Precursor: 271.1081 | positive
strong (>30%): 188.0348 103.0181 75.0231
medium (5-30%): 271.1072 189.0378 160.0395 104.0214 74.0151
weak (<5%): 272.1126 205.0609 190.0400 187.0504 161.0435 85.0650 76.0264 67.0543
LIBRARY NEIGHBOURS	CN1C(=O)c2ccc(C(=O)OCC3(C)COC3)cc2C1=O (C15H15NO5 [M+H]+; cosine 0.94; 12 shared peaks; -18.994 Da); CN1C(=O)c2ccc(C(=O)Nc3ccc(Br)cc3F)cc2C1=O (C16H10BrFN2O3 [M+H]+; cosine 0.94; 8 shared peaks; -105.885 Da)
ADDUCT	[M+H]+
CANDIDATE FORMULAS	C15H14N2O3 (+1.4 ppm), C10H17F3N2OS (-2.0 ppm), C9H20Cl2N4O (-2.2 ppm); 28 CHNOPSFCl formulas within 10 ppm
FORMULA	C15H14N2O3
FRAGMENTS	188.0348 C10H6NO3+; 160.0395 C9H6NO2+; 103.0181 C7H3O+; 75.0231 C6H3+; 74.0151 C6H2+
RDBE	10
SMILES	c12cc(C(=O)N3CC4(CC4)C3)ccc1C(=O)N(C)C2=O
INSTRUMENT	Bruker timsTOF Pro 2
COLLISION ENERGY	stepped 20/40/60 eV
CCS	166.8
